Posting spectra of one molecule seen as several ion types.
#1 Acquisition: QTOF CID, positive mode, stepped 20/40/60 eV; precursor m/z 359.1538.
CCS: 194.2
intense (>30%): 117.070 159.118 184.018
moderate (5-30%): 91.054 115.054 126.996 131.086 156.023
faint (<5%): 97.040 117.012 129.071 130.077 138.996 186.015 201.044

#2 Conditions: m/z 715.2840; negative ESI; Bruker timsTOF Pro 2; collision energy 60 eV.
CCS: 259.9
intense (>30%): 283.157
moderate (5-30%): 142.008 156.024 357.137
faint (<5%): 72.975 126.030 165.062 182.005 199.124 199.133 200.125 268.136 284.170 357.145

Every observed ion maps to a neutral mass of 358.1465 from 359.1538 as [M+H]+, 358.1456 from 715.2840 as [2M-H]-.
Formula	C18H22N4O2S
Fragments	from the [M+H]+ precursor, 159.118 C12H15+; 156.023 C5H6N3OS+; 131.086 C10H11+; 126.996 C4H3N2OS+; 117.070 C9H9+
Smiles	CC(NC(=O)CSc1nc(N)cc(=O)[nH]1)c1ccc2c(c1)CCCC2
